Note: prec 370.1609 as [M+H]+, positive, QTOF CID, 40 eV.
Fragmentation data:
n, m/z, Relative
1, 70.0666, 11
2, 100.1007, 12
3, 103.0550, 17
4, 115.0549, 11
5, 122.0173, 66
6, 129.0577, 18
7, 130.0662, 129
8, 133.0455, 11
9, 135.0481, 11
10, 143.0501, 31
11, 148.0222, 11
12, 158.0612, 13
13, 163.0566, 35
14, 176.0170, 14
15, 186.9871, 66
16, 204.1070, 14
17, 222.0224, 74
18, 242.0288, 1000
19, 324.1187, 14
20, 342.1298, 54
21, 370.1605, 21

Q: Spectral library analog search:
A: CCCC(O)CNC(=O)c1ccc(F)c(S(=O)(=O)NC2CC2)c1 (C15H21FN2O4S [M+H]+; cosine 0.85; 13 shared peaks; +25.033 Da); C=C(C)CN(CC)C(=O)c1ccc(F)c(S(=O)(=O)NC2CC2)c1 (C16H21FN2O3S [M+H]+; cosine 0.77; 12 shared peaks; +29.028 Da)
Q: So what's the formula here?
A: C17H24FN3O3S
Q: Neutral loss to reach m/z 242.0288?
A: C7H16N2
Q: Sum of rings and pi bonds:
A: 7
Q: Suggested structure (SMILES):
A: CCCN(C(=O)c1ccc(F)c(S(=O)(=O)NC2CC2)c1)C1CCNC1
